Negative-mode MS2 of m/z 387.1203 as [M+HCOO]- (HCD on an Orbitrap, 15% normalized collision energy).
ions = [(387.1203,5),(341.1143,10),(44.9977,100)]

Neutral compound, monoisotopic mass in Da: 342.1225. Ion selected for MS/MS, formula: C14H22F3N2O5S-. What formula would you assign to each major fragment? 341.1143 C13H20F3N2O3S-. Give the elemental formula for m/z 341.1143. C13H20F3N2O3S-. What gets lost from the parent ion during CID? CH2O2 (formic acid from the adduct) to 341.1143. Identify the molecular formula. C13H21F3N2O3S. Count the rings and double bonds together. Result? 3. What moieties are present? amide, sulfone, tertiary amine, pyrrolidine, trifluoromethyl. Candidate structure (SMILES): CC(C)NC(=O)CN1CC2C(C(F)(F)F)(CCCS2(=O)=O)C1.
